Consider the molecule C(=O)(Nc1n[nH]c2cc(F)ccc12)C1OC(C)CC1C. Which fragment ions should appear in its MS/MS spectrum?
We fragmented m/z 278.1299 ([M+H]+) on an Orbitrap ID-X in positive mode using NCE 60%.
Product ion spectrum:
over 30%: 43.018 [C2H3O+]
5 to 30%: 99.080 [C6H11O+] / 110.040 / 152.062 [C7H7FN3+]
up to 5%: 81.070 [C6H9+] / 125.051
